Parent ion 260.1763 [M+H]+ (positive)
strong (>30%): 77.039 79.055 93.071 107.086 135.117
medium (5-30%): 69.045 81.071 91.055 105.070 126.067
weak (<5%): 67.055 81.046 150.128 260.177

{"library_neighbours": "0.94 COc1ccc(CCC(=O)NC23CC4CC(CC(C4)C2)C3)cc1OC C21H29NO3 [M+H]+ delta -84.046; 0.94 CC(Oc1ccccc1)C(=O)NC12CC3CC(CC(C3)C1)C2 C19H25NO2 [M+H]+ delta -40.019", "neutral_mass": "259.1685", "formula": "C15H21N3O", "fragments": "135.117 C10H15+, 107.086 C8H11+, 93.071 C7H9+, 81.071 C6H9+, 79.055 C6H7+", "smiles": "O=C(Cn1ccnc1)NC12CC3CC(CC(C3)C1)C2", "name": "N-(adamantan-1-yl)-2-(1H-imidazol-1-yl)acetamide", "instrument": "Bruker timsTOF Pro 2", "collision_energy": "60 eV", "ccs": "170.4"}
